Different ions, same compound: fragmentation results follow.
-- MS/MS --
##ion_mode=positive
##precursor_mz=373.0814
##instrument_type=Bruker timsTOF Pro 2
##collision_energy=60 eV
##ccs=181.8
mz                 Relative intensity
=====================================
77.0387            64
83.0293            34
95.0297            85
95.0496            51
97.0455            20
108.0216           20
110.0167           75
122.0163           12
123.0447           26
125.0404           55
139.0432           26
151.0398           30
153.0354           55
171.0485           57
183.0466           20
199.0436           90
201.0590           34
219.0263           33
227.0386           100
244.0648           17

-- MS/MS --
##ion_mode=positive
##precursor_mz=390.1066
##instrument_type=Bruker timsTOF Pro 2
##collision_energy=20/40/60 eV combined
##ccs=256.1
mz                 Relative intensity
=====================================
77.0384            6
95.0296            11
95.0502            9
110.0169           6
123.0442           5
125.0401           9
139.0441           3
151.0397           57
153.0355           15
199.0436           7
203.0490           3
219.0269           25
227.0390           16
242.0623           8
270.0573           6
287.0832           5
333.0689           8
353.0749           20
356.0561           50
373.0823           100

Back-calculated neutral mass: 372.0741 from 373.0814 as [M+H]+, 372.0728 from 390.1066 as [M+NH4]+.
1. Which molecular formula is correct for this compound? C16H12F4N2O4
2. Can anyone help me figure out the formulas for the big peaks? from the [M+NH4]+ precursor, 373.0823 C16H13F4N2O4+, 356.0561 C16H10F4NO4+, 353.0749 C16H12F3N2O4+, 125.0401 C7H6FO+, 95.0296 C6H4F+
3. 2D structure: COc1ccc(OC(F)(F)F)c(C(=O)Nc2ccc(F)c(C(N)=O)c2)c1
